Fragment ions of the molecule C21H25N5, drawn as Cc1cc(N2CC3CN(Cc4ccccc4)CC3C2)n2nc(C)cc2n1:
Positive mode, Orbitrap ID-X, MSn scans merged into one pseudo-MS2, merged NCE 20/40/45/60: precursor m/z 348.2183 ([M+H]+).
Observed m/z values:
<peaks>
148.087 (1.00) C8H10N3+
91.054 (0.36) C7H7+
348.219 (0.30) C21H26N5+
133.063 (0.23) C7H7N3+
121.076 (0.21) C7H9N2+
65.038 (0.15) C5H5+
67.029 (0.15)
80.049 (0.10) C5H6N+
53.039 (0.09) C4H5+
125.071 (0.08)
215.129 (0.05) C12H15N4+
181.065 (0.05)
</peaks>
